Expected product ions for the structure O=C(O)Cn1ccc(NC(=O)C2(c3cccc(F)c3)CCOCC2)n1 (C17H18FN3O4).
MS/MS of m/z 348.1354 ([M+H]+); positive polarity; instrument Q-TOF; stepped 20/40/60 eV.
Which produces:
> (96.0561,7)
> (103.0550,5)
> (109.0454,61)
> (121.0457,9)
> (123.0613,13)
> (129.0710,5)
> (133.0457,4)
> (134.0533,5)
> (135.0614,19)
> (142.0620,24)
> (146.0537,16)
> (149.0768,46)
> (151.0929,3)
> (161.0773,23)
> (179.0881,100)
> (348.1356,40)
